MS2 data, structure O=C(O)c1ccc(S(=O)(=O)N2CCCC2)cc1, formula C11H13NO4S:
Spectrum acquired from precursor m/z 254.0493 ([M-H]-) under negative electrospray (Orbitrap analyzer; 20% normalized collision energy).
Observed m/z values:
peaks = [(64.970, 46), (134.028, 104), (139.994, 25), (141.001, 928), (210.059, 999), (254.049, 573)]
